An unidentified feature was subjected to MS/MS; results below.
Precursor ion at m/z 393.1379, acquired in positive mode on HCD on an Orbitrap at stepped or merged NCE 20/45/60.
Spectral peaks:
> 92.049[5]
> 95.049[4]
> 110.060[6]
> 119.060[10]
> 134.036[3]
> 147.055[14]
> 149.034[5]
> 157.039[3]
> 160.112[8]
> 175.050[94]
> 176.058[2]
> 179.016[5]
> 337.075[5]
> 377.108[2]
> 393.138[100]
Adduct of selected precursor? [M+H]+
Molecular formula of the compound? C21H20N4O2S
SMILES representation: CC(C)(C)c1ccc(-c2nnc3sc(-c4ccc5c(c4)OCCO5)nn23)cc1
